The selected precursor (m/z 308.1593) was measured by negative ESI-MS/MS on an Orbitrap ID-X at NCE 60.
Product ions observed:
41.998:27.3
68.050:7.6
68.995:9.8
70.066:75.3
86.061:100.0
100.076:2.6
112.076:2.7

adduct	[M-H]-
neutral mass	309.1664
candidate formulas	C13H22F3N3O2 (+0.5 ppm), C15H26ClF2NO (-1.7 ppm), C11H27N5OS2 (+2.8 ppm), C10H24ClN7O2 (-4.6 ppm); 10 CHNOPSFCl formulas within 5 ppm
formula	C13H22F3N3O2
diagnostic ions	41.998 = cyanate
smiles	CC(C)C(=O)N1CCCN(C(=O)NC(C)C(F)(F)F)CC1
